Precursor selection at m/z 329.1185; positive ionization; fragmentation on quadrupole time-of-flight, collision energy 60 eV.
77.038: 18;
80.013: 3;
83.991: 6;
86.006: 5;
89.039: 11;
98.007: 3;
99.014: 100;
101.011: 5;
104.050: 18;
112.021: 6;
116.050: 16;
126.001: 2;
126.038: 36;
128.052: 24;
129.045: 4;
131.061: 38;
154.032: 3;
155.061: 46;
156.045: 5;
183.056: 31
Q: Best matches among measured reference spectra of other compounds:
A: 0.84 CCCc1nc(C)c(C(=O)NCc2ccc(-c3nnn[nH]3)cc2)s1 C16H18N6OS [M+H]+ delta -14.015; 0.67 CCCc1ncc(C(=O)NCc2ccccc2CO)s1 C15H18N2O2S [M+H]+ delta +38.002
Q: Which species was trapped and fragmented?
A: [M+H]+
Q: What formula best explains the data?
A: C15H16N6OS
Q: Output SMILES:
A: C(C)Cc1ncc(C(=O)NCc2ccc(-c3nnn[nH]3)cc2)s1
Q: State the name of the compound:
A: 2-propyl-N-{[4-(1H-1,2,3,4-tetrazol-5-yl)phenyl]methyl}-1,3-thiazole-5-carboxamide
